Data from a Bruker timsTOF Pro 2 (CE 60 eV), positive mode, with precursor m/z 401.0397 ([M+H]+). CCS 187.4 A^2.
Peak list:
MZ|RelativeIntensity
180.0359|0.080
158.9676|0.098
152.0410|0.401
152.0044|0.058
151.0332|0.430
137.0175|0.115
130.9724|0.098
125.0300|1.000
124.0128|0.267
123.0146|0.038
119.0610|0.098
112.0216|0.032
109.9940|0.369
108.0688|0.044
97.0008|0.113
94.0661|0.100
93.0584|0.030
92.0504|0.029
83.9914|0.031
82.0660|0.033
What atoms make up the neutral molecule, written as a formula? C16H17ClN2O4S2. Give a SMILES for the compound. O=S(=O)(c1cccc(Cl)c1)N1CCCCc2nc(C(=O)OCC)sc21.
